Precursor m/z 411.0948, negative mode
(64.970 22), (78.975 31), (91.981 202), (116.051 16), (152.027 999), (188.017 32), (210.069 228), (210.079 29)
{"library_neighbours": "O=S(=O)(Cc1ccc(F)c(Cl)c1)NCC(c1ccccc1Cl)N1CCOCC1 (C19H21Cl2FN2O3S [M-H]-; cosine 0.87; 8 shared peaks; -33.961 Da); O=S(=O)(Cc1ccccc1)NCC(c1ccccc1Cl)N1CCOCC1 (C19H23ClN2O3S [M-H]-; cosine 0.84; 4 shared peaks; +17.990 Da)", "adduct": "[M-H]-", "formula": "C19H22ClFN2O3S", "smiles": "O=S(=O)(Cc1ccc(F)cc1)NCC(c1ccccc1Cl)N1CCOCC1", "instrument": "Bruker timsTOF Pro 2", "collision_energy": "40 eV", "ccs": "192.6"}
